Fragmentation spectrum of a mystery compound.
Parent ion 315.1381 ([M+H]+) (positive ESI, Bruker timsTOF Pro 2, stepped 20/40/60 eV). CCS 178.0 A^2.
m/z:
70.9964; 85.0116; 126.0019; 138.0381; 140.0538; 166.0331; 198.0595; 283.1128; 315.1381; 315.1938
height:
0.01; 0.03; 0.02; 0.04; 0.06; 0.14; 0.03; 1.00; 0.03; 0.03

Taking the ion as [M+H]+, the neutral mass is 315.1381 - 1.0073 = 314.1308 Da.
Searched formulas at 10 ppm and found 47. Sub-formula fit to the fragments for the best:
C22H18O2 +0.5 ppm, 76%
C12H16F2N6O2 +1.7 ppm, 78%
C14H22N2O4S +2.5 ppm, 97%
Checked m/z 140.0538 again - fits C7H10NS+ under C14H22N2O4S, nothing fits under C12H16F2N6O2.
Since C14H22N2O4S explains more fragment intensity than any rival, it was chosen (+2.5 ppm, RDBE 5).
Can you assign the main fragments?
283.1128 C13H19N2O3S+, loss of methanol (CH4O)
166.0331 C8H8NOS+, loss of C6H15NO3
140.0538 C7H10NS+, loss of C7H13NO4
138.0381 C7H8NS+, loss of C7H15NO4
The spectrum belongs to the C14H22N2O4S compound COC(C)(C)c1nc(C)c(C(=O)N2CCC(O)(CO)C2)s1.
